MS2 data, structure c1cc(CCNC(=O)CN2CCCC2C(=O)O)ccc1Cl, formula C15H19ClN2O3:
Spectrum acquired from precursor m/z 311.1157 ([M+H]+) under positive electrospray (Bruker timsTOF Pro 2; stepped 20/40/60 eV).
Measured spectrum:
**strong (>30%)** 265.1109 [C14H18ClN2O+]	128.0713 [C6H10NO2+]	100.0761 [C5H10NO+]
**medium (5-30%)** 311.1174 [C15H20ClN2O3+]	82.0654 [C5H8N+]
**weak (<5%)** 139.0316 [C8H8Cl+]	70.0654 [C4H8N+]
CCS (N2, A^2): 167.6
